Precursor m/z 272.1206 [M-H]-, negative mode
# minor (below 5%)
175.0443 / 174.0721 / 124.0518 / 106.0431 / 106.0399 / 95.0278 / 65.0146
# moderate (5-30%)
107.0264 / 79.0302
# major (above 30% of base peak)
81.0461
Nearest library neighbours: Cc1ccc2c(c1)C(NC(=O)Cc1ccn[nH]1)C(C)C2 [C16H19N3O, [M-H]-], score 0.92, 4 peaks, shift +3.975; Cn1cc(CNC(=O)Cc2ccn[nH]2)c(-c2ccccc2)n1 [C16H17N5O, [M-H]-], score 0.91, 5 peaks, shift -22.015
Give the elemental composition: C15H16FN3O
Exercise: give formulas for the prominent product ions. 175.0443 C10H6FNO-; 124.0518 C5H6N3O-; 107.0264 C5H3N2O-; 81.0461 C4H5N2-; 79.0302 C4H3N2-
Which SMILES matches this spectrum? CC1(c2ccc(F)cc2)CC1NC(=O)Cc1ccn[nH]1
Which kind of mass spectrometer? Bruker timsTOF Pro 2
CE: 40 eV
CCS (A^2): 165.8
